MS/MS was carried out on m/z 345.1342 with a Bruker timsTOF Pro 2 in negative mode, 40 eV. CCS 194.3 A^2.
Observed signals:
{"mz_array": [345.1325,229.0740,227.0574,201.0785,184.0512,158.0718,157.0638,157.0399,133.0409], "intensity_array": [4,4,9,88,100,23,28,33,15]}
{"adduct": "[M-H]-", "formula": "C20H18N4O2", "smiles": "NC(=O)c1ccn(-c2ccc(NC(=O)C3CCc4ccccc43)cc2)n1", "name": "1-[4-(2,3-dihydro-1H-indene-1-amido)phenyl]-1H-pyrazole-3-carboxamide"}
